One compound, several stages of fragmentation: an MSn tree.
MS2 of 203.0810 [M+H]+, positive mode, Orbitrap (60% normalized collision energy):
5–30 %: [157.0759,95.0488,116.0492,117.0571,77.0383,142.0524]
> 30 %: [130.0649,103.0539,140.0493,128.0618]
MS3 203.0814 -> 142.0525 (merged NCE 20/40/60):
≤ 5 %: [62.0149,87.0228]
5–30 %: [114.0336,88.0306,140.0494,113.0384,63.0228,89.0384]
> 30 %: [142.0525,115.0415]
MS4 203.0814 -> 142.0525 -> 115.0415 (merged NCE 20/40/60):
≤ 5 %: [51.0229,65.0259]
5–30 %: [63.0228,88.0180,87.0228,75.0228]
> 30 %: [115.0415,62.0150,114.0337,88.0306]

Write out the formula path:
C11H11N2O2+ -(C2H5O2)-> C9H6N2+ -(CHN)-> C8H5N+
What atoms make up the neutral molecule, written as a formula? C11H10N2O2
What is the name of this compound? 3-(Phenyl)-1H-pyrazole-4-acetic acid
Molecular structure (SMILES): O=C(O)Cc1cn[nH]c1-c1ccccc1
